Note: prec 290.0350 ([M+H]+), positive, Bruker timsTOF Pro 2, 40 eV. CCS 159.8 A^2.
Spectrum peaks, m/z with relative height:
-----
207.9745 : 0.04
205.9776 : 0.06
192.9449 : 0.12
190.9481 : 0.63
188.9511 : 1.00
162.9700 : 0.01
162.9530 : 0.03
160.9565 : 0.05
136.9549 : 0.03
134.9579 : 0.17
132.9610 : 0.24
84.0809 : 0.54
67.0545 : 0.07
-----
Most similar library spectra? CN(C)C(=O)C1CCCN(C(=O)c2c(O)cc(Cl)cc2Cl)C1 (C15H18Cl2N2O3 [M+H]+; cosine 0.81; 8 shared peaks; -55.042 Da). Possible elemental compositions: C12H13Cl2NO3 (+1.6 ppm), C9HF2N9O (+1.8 ppm), C8H17ClNO4PS (-9.4 ppm); 48 CHNOPSFCl formulas within 10 ppm. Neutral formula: C12H13Cl2NO3. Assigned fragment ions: 188.9511 C7H3Cl2O2+; 132.9610 C5H3Cl2+; 84.0809 C5H10N+. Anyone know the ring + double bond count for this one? 6. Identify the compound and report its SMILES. O=C(NC1CCCC1O)c1cc(Cl)cc(Cl)c1O.
